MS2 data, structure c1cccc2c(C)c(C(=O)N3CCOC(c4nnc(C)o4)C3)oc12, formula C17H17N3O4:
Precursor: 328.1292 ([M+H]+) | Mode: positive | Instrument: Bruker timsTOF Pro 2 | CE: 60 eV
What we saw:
strong, over 30%: 103.0550 [C8H7+],159.0449 [C10H7O2+],77.0390 [C6H5+]
medium, 5 to 30%: 131.0501 [C9H7O+],115.0551 [C9H7+],102.0474 [C8H6+]
weak, up to 5%: 83.0245 [C3H3N2O+],84.0449 [C4H6NO+]
